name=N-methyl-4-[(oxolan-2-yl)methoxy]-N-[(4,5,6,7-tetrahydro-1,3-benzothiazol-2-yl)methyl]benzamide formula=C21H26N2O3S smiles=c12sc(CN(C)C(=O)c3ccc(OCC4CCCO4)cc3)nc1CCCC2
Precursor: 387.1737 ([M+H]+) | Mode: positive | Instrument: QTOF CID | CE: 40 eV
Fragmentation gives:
strong (>30%): 152.0533 121.0287
medium (5-30%): 205.0865 85.0649
weak (<5%): 236.1288 154.0494 111.0264 93.0337 67.0547
CCS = 205.0
